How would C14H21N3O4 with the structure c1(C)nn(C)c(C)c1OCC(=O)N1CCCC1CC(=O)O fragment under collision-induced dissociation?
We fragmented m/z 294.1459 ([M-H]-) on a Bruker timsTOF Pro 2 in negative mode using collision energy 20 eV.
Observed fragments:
m/z|Abund|Annotation
250.156|100.0|C13H20N3O2-
125.072|23.0|C6H9N2O-
294.147|22.9|C14H20N3O4-
182.093|14.8|C8H12N3O2-
126.092|9.1|C7H12NO-
128.071|3.7|C6H10NO2-
192.149|3.6|C11H18N3-
Collision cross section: 167.9
